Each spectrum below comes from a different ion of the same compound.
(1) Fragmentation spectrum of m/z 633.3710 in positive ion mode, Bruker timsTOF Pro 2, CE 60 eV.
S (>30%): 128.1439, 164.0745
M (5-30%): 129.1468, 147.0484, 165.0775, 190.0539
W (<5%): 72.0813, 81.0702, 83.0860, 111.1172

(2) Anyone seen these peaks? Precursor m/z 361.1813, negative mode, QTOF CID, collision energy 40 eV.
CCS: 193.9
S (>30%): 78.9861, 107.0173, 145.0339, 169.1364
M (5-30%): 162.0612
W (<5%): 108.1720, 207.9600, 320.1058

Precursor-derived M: 316.1819 from 633.3710 as [2M+H]+, 316.1831 from 361.1813 as [M+HCOO]-.
1. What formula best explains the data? C15H28N2O3S
2. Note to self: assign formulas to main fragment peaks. from the [M+HCOO]- precursor, 169.1364 C9H17N2O-, 162.0612 C6H12NO2S-, 145.0339 C6H9O2S-, 107.0173 C3H7O2S-, 78.9861 CH3O2S-
3. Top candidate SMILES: CC1CCC(NC(=O)NC2CC2CC(C)(C)C)CS1(=O)=O
4. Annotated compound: rac-3-[(1R,2R)-2-(2,2-dimethylpropyl)cyclopropyl]-1-(6-methyl-1,1-dioxo-1lambda6-thian-3-yl)urea
